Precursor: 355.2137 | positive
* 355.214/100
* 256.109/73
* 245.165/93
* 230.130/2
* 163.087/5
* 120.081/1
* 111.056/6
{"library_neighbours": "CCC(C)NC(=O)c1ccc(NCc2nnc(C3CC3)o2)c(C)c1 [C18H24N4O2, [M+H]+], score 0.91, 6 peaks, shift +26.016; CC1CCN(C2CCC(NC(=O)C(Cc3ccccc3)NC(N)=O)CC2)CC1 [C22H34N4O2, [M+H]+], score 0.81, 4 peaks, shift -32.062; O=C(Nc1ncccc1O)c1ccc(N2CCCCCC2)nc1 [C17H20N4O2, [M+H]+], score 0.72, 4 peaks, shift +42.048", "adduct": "[M+H]+", "formula": "C20H26N4O2", "fragments": "256.109 C14H14N3O2+; 245.165 C15H21N2O+; 163.087 C9H11N2O+; 111.056 C5H7N2O+", "groups": "amide; aniline nitrogen; benzene ring", "smiles": "Cc1cc(C(=O)NC2CCCCC2)ccc1NCc1nnc(C2CC2)o1", "name": "N-cyclohexyl-4-{[(5-cyclopropyl-1,3,4-oxadiazol-2-yl)methyl]amino}-3-methylbenzamide", "instrument": "Bruker timsTOF Pro 2", "collision_energy": "20 eV", "ccs": "203.3"}
